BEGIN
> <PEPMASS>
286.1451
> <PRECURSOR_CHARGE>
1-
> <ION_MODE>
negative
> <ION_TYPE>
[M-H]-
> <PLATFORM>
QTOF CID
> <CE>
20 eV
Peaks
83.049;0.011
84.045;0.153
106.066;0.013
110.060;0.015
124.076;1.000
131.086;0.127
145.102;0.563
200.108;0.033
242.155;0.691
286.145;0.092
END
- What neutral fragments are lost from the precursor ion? CO2 (carbon dioxide) to 242.155
- Give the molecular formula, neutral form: C17H21NO3
- Molecular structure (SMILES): O=C(O)C1(C(=O)N2CC(c3ccccc3C)CC2C)CC1
